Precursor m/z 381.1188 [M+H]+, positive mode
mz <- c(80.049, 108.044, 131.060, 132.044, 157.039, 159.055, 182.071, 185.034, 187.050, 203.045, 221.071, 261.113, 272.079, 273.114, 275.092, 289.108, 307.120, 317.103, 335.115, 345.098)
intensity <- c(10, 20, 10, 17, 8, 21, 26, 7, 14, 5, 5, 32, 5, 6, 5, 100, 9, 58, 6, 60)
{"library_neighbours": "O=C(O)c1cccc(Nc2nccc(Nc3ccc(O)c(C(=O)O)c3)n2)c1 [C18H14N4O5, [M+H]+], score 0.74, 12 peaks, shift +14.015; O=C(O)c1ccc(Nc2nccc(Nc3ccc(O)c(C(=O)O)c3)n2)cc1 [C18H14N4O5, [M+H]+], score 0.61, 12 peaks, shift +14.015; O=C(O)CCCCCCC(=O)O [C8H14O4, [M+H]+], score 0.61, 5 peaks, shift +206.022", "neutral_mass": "380.1121", "formula": "C19H16N4O5", "smiles": "O=C(O)Cc1ccc(Nc2nccc(Nc3ccc(O)c(C(=O)O)c3)n2)cc1", "instrument": "Orbitrap ID-X", "collision_energy": "NCE 60"}
